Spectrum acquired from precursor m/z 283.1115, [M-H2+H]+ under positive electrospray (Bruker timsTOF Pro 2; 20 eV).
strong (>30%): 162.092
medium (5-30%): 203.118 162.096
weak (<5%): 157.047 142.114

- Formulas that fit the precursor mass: C21H16O (-0.9 ppm), C13H20N2O3S (+1.4 ppm), C9H19F2N4O2P (-5.3 ppm), C10H18F2N2O5 (+5.3 ppm), C15H21ClO3 (+6.9 ppm); 30 CHNOPSFCl formulas within 10 ppm
- Formula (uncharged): C13H20N2O3S
- Precursor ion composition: C13H19N2O3S+
- Major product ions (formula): 203.118 C12H15N2O+, 162.092 C10H12NO+
- Structural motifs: amide, sulfone
- What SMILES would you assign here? C1CC1n1c(C)cc(C(=O)NCCS(C)(=O)=O)c1C
